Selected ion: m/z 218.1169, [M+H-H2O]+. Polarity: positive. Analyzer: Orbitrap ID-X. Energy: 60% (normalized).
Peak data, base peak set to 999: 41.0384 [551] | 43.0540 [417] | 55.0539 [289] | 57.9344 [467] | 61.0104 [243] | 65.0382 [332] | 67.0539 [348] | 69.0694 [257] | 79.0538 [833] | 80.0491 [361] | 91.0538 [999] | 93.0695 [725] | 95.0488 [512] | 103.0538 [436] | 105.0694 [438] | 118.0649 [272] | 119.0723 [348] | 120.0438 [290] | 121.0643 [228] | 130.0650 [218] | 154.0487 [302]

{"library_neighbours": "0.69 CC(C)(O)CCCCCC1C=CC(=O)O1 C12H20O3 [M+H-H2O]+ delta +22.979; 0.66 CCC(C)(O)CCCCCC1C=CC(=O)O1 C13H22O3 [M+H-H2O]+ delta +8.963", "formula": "C13H17NO3", "precursor_ion": "C13H16NO2+", "rdbe": "6", "groups": "carboxylic acid; pyridine", "smiles": "CC(C)C1CCc2[nH]c(=O)c(C(=O)O)cc2C1"}
